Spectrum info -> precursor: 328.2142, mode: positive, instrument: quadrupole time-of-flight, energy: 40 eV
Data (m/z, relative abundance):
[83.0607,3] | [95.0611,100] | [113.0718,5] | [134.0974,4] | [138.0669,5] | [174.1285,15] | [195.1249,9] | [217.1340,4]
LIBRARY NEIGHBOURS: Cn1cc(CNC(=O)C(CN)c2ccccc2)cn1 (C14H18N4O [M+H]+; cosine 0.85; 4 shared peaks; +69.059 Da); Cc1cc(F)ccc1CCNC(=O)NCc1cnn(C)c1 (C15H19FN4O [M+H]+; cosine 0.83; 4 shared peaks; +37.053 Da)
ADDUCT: [M+H]+
FORMULA: C18H25N5O
GROUPS: tertiary amine; urea; benzene ring; pyrazole
SMILES: CC(CNC(=O)NCc1ccnn1C)N1CCc2ccccc2C1
